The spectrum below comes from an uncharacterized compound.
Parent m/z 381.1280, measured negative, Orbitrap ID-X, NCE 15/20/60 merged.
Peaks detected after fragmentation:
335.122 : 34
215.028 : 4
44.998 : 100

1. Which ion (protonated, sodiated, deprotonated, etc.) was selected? [M+HCOO]-
2. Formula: C20H20N2OS
3. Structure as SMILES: CCC(C(=O)NCc1ccnc(-c2cccs2)c1)c1ccccc1
